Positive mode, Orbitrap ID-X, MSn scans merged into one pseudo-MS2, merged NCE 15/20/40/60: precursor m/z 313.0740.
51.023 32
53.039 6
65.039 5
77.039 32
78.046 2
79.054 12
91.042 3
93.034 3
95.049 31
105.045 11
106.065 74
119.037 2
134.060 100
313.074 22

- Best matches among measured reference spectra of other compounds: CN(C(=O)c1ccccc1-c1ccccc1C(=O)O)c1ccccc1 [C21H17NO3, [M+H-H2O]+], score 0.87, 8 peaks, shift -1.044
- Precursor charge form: [M+H]+
- Which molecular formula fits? C17H13ClN2O2
- Are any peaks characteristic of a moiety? 77.039 = phenyl
- Ring/double-bond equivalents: 12
- Which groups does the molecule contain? carbamate, benzene ring, pyridine, aryl chloride
- Can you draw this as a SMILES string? CN(C(=O)Oc1ccnc2cc(Cl)ccc12)c1ccccc1
